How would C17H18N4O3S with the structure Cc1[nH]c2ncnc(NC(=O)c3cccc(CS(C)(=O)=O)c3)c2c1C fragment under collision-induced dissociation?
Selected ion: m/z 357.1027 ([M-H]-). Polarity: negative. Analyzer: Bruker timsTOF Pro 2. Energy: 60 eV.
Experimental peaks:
119.0617:11 132.0565:44[C7H6N3-] 142.0410:12[C8H4N3-] 143.0485:20 144.0568:100[C8H6N3-] 158.0491:29 159.0675:57[C8H7N4-] 187.0630:61[C9H7N4O-]
CCS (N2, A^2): 188.0
